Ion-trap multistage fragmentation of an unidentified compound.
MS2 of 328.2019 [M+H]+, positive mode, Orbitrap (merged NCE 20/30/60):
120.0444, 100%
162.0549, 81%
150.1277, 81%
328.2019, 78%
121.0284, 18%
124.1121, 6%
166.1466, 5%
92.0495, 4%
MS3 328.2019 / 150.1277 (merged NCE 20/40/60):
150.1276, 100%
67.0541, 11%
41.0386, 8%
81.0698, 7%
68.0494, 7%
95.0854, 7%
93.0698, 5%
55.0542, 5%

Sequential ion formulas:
C19H26N3O2+, minus C9H10N2O2 gives C10H16N+
FORMULA	C19H25N3O2
SMILES	CC(=O)Nc1ccc(C(=O)N2CC(N3CC4CCCC4C3)C2)cc1
